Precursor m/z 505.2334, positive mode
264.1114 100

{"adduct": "[2M+Na]+", "formula": "C14H15N3O", "fragments": "264.1114 C14H15N3NaO+", "instrument": "Bruker timsTOF Pro 2", "collision_energy": "40 eV", "ccs": "226.3"}
